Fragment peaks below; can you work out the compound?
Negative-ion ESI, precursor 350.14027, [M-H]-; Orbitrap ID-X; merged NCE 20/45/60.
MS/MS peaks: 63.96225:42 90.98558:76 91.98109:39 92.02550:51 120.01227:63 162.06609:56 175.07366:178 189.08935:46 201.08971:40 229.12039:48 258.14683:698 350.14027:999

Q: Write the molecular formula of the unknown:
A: C14H21N7O2S
Q: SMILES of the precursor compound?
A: Cn1c(-c2ccn[nH]2)nnc1N1CCC(N2CCCS2(=O)=O)CC1
